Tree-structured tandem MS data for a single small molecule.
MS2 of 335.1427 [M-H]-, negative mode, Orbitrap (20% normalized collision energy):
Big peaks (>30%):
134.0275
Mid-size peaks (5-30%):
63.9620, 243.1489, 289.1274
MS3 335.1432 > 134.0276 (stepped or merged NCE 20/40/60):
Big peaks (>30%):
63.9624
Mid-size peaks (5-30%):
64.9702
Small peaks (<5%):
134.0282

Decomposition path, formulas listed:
C17H23N2O3S- -(C13H15NO)-> C4H8NO2S-
Q: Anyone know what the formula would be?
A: C17H24N2O3S
Q: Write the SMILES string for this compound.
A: C1CS(=O)(=O)CCN1C(=O)NC(c1ccccc1)C1CCCC1
